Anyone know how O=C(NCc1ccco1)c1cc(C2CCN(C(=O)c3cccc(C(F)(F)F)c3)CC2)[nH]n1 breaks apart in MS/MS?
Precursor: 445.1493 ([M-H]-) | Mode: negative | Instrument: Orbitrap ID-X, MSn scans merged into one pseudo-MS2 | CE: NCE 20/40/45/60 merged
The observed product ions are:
445.1476   100%; 322.1152   5%; 281.0891   23%; 261.0827   5%; 244.1076   8%; 194.0411   31%; 188.0316   25%; 174.0352   18%; 154.0292   44%; 145.0261   7%; 144.0449   4%; 121.0765   44%; 106.0533   16%; 80.0500   8%; 49.0081   5%; 41.9981   25%
